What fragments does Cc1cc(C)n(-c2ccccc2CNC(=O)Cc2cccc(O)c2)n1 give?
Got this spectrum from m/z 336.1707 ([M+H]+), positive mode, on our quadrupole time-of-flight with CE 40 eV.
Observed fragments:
> 30 %: [185.108 [C12H13N2+]]
5–30 %: [107.050 [C7H7O+]	144.081	168.081 [C12H10N+]	170.084 [C11H10N2+]]
≤ 5 %: [143.073	158.097	167.073 [C12H9N+]]
CCS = 181.6
